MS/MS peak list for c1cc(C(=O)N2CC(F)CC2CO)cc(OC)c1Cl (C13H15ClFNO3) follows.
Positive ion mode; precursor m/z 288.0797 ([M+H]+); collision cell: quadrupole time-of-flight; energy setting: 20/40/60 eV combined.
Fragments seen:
small: 75.023. medium: 77.039	111.000	125.987	141.011	288.081. large: 102.072	169.006.
Collision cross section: 163.8
